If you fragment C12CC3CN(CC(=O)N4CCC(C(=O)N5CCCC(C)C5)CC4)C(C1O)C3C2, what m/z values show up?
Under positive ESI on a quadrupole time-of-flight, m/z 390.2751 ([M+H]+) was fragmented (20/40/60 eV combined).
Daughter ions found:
mz: 82.0650, 93.0701, 134.0970, 152.1074, 178.0868, 372.2663, 388.2601, 390.2760
RA: 4, 2, 13, 100, 9, 8, 13, 57
ion: C5H8N+, C7H9+, C9H12N+, C9H14NO+, C10H12NO2+, C22H34N3O2+, -, C22H36N3O3+
